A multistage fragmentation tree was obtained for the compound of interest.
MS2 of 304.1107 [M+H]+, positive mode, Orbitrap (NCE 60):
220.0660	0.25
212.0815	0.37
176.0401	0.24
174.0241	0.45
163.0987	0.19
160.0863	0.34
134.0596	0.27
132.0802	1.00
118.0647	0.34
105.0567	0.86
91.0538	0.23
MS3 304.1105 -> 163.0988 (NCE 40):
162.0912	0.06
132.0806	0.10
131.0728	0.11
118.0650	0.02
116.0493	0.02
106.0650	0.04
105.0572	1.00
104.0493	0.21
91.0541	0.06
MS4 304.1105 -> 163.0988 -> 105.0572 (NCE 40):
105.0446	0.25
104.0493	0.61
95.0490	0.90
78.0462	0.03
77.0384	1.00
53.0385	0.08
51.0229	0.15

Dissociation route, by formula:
C15H18N3O2S+ -(C5H5N2OS)-> C10H13NO+ -(C3H6O)-> C7H7N+
Which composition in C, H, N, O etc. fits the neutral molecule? C15H17N3O2S. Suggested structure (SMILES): CSc1nccc(Oc2ccc(N3CCOCC3)cc2)n1.
